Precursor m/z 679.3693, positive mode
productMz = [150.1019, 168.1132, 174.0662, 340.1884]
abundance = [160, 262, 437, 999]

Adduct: [2M+H]+
Formula: C17H21N7O
Fragments: 340.1884 C17H22N7O+; 174.0662 C9H8N3O+; 150.1019 C8H12N3+
Smiles: CCc1nnc2n1CC(NC(=O)c1cnc3c(c1)c(C)nn3C)CC2
Instrument: Bruker timsTOF Pro 2
Collision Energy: 60 eV
Ccs: 242.1
